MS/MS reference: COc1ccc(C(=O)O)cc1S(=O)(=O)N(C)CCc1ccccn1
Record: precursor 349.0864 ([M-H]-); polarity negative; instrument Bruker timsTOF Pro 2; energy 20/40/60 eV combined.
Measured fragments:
over 30%: 92.0516 [C6H6N-] / 200.0391 [C8H10NO3S-] / 349.0861 [C16H17N2O5S-]
5 to 30%: 141.0012 [C6H5O2S-] / 170.0278 [C7H8NO2S-] / 171.0123 [C7H7O3S-] / 199.0548 [C8H11N2O2S-] / 244.0295 [C9H10NO5S-]
up to 5%: 63.9633 [O2S-] / 64.9716 [HO2S-] / 93.9973 [CH4NO2S-] / 121.0308 [C7H5O2-]
